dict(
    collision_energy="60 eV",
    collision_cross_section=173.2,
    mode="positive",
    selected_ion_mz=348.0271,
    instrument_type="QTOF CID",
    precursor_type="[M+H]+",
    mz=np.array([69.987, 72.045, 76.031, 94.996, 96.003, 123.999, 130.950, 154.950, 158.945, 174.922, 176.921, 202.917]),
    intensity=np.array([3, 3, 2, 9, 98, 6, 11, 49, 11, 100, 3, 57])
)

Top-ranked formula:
C13H18BrNO3S
Which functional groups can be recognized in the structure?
amide; benzene ring; aryl bromide
Write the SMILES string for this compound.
CCC(C)NC(=O)CCS(=O)(=O)c1cccc(Br)c1
